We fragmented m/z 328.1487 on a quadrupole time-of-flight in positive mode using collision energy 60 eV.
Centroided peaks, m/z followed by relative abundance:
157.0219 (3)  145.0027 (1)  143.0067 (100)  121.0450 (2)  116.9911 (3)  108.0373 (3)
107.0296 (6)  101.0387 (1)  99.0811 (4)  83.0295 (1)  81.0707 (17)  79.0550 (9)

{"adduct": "[M+H]+", "formula": "C17H23ClFNO2", "smiles": "CC1(C(=O)NCC(C)(C)c2ccc(F)cc2Cl)CCOCC1"}
